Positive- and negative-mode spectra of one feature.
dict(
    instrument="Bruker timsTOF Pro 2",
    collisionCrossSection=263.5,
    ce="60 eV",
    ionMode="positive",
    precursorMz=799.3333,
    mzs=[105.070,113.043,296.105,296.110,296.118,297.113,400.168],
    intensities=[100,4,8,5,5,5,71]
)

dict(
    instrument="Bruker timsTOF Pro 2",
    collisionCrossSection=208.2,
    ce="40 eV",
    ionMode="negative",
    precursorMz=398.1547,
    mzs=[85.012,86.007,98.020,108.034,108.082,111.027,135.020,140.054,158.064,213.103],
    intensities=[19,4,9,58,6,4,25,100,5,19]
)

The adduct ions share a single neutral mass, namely 399.1630 from 799.3333 as [2M+H]+; 399.1620 from 398.1547 as [M-H]-.
formula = C21H25N3O3S
fragments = from the [M-H]- precursor, 213.103 C13H13N2O-, 140.054 C7H10NS-, 135.020 C6H3N2O2-, 108.034 C5H4N2O-, 85.012 C4H5S-
smiles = O=C(Nc1ccc(OCCc2ccccc2)nc1)N1CCC2CCC(C1)S2=O
